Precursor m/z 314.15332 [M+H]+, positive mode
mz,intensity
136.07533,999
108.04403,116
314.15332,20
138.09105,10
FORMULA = C14H23N3O3S
FRAGMENTS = 136.07533 C8H10NO+, 108.04403 C6H6NO+
GROUPS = tertiary amine, sulfonamide, pyridine, piperazine
SMILES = CCOc1ccc(CN2CCN(S(=O)(=O)CC)CC2)cn1
NAME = 1-(ETHANESULFONYL)-4-[(6-ETHOXYPYRIDIN-3-YL)METHYL]PIPERAZINE
INSTRUMENT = Orbitrap ID-X
COLLISION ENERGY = 20% (normalized)
